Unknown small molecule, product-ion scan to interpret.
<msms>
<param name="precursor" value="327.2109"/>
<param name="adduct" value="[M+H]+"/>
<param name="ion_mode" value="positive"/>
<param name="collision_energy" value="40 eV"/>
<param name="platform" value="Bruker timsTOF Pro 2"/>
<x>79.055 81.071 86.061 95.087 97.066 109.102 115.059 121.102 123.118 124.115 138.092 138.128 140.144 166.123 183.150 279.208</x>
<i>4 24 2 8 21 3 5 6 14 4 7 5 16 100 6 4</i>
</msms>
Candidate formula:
C17H30N2O2S
Translate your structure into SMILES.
CSC1(CNC(=O)N2CCC3(CCCC3)CC2)CCOCC1
